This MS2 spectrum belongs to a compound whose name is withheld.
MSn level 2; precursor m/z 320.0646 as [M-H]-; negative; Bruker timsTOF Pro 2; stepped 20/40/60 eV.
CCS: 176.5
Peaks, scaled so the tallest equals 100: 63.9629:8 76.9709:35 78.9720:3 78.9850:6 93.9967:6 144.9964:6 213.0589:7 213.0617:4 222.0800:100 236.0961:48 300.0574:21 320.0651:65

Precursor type [M-H]-; M(neutral) = 320.0646 + 1.0073 = 321.0719 Da.
Formula: C12H17ClFN3O2S, +1.5 ppm, RDBE 5 (one of 74 candidates at 10 ppm).
The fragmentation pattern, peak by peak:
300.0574 C12H15ClN3O2S-, loss of hydrogen fluoride (FH)
222.0800 C11H13ClN3-, loss of CH3FO2S
213.0589 C10H11ClFN2-, loss of C2H5NO2S
93.9967 CH4NO2S-, loss of C11H12ClFN2
78.9850 CH3O2S-, loss of C11H13ClFN3
76.9709 CHO2S-, loss of C11H15ClFN3
63.9629 O2S-, loss of C12H16ClFN3
Proposed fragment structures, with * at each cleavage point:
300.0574 *c1cc(Cl)cnc1N1CCCC(CNS(C)(=O)=O)C1
222.0800 *NCC1CCCN(c2ncc(Cl)cc2*)C1
213.0589 *C1CCCN(c2ncc(Cl)cc2F)C1
93.9967 *NS(C)(=O)=O
Structure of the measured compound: N-{[1-(5-chloro-3-fluoropyridin-2-yl)piperidin-3-yl]methyl}methanesulfonamide, C12H17ClFN3O2S, CS(=O)(=O)NCC1CCCN(c2ncc(Cl)cc2F)C1.
Stereoisomers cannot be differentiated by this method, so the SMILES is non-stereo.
